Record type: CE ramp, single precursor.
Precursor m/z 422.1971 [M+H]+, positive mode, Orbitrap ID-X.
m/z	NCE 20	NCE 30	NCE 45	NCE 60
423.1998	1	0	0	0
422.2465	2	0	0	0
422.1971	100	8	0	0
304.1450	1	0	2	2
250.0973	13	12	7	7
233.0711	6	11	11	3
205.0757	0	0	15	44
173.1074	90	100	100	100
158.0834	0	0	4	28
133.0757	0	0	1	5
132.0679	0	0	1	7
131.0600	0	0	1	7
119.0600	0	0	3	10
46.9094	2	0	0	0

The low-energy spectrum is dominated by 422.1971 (C26H24N5O+), the high-energy spectrum by 173.1074 (C11H13N2+).
Question: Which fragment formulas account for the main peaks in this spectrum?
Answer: 250.0973 C15H12N3O+; 233.0711 C15H9N2O+; 205.0757 C14H9N2+; 173.1074 C11H13N2+; 158.0834 C10H10N2+
Question: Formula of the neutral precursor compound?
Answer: C26H23N5O
Question: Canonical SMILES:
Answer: CC(C)C(NC(=O)c1cc(-c2cccnc2)nc2ccccc12)c1nc2ccccc2[nH]1
